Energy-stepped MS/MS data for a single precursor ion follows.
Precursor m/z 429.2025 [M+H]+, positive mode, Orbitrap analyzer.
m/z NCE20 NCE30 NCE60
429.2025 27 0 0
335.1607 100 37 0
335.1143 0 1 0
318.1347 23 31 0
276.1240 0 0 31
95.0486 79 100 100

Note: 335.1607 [C18H19N6O+] is the top peak at low CE, replaced by 95.0486 [C6H7O+] once the energy is high.
Assign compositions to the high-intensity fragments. 335.1607 C18H19N6O+, 318.1347 C18H16N5O+, 276.1240 C16H14N5+, 95.0486 C6H7O+
Give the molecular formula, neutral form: C24H24N6O2
Enter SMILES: Cc1ccc(CNC(=O)CCc2nnc3c4cc(-c5ccc(C)c(C)c5)nn4ccn23)o1
